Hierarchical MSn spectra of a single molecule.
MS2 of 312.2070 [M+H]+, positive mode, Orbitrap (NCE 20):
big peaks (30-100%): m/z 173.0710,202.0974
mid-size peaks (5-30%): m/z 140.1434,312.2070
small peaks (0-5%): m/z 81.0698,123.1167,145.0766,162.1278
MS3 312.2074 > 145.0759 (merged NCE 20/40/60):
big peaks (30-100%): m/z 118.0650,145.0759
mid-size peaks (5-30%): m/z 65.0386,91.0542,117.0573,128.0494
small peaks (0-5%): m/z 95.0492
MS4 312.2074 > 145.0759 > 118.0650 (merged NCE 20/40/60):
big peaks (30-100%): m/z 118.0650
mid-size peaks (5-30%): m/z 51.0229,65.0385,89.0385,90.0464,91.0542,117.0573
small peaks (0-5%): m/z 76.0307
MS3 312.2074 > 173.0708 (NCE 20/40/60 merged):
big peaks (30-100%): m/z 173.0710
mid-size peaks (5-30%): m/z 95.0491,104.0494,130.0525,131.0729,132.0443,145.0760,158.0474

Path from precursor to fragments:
C19H26N3O+ -(C10H17NO)-> C9H9N2+ -(CHN)-> C8H8N+
C19H26N3O+ -(C9H17N)-> C10H9N2O+
Which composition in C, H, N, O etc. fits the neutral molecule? C19H25N3O
Connectivity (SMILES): C1CCCCCC2CN(C(=O)Nc3ccc4ccn(C)c4c3)C12
